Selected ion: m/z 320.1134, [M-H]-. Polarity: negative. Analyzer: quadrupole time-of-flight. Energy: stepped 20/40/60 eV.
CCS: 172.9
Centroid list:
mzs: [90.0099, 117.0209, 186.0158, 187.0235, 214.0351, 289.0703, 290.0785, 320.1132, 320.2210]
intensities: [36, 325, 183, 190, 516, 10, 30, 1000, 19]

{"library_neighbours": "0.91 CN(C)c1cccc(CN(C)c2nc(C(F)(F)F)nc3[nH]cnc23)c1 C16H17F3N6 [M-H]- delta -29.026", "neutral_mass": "321.1201", "formula": "C15H14F3N5", "smiles": "Cc1ccc(CN(C)c2nc(C(F)(F)F)nc3[nH]cnc23)cc1"}
